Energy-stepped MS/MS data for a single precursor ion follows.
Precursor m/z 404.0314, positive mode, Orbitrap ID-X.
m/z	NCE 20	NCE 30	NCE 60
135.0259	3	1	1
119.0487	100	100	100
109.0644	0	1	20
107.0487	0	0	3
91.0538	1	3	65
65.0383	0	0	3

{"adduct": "[M+H]+", "fragments": "119.0487 C8H7O+, 109.0644 C7H9O+, 91.0538 C7H7+", "formula": "C19H18BrNO2S", "smiles": "Cc1ccccc1C(=O)Oc1ccc(Br)cc1C(=S)N1CCCC1"}
